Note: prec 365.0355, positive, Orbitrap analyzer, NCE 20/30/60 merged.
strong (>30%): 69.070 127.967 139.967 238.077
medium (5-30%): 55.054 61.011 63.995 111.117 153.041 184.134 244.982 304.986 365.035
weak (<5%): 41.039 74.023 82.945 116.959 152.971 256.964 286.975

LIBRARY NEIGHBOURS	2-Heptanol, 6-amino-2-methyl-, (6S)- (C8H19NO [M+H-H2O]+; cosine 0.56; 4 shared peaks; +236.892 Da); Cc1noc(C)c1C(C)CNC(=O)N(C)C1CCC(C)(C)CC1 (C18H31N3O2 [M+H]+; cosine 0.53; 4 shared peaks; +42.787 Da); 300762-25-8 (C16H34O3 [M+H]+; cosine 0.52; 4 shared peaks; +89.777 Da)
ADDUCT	[M+H]+
NEUTRAL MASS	364.0279
FORMULA	C12H20Cl4N2O2
FRAGMENTS	238.077 C10H18Cl2NO+, 127.967 C2H4Cl2NO+, 69.070 C5H9+
SMILES	O=C(NCCCCCCCCNC(=O)C(Cl)Cl)C(Cl)Cl
